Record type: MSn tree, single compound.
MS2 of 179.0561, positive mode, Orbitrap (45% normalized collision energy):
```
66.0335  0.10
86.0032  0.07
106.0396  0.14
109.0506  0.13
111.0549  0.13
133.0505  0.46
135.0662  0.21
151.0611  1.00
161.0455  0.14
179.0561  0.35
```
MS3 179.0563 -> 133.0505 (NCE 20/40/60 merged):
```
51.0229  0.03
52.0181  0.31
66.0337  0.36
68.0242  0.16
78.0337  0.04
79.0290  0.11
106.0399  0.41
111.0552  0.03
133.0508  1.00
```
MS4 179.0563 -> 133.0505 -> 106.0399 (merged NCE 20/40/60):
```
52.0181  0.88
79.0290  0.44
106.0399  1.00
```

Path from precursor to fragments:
C7H7N4O2+ -(CH2O2)-> C6H5N4+ -(CHN)-> C5H4N3+
What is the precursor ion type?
[M+H]+
What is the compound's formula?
C7H6N4O2
Give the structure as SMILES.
Cc1nc2ncnn2cc1C(=O)O
